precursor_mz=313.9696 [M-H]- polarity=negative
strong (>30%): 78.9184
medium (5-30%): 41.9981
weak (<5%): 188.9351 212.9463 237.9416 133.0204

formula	C9H7BrFN5O2
name	IDO-IN-1
smiles	C(=Nc1ccc(F)c(Br)c1)(NO)c1nonc1N
instrument	Orbitrap ID-X
collision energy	NCE 60
